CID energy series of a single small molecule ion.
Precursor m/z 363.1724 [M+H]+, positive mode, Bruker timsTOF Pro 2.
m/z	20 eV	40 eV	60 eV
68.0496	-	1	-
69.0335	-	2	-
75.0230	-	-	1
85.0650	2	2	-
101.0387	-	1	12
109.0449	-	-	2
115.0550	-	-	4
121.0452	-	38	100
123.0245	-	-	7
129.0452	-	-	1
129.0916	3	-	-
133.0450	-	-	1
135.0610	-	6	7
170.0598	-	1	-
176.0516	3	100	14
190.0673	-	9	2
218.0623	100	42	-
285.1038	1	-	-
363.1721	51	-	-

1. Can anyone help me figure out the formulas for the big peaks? 218.0623 C12H9FNO2+; 176.0516 C10H7FNO+
2. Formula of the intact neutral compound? C19H23FN2O4
3. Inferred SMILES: CCOC1CC(NC(=O)CCc2ncc(-c3ccccc3F)o2)C1OC
